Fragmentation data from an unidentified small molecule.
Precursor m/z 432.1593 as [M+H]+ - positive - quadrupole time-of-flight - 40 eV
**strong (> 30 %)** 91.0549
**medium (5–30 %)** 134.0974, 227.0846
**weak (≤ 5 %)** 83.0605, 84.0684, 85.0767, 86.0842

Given [M+H]+, one obtains M = 432.1593 - 1.0073 = 431.1520 Da.
formula_candidates=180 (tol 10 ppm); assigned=C21H25N3O5S; error=+1.2 ppm; rdbe=11
Interpretation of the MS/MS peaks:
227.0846 C10H15N2O2S+, loss of C11H11NO3
134.0974 C9H12N+, loss of C12H14N2O5S
91.0549 C7H7+, loss of C14H19N3O5S; benzyl/tropylium
Best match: CC(NC(=O)OCc1ccccc1)C(=O)N1CCN(S(=O)(=O)c2ccccc2)CC1 [C21H25N3O5S]
Stereochemistry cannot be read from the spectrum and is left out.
